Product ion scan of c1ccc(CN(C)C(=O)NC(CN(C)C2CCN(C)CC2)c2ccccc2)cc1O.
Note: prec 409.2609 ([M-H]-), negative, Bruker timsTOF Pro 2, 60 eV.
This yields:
93.0342 7 C6H5O-
106.0428 100
120.0450 6 C7H6NO-
136.0773 78 C8H10NO-
Ion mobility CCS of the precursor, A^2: 203.0
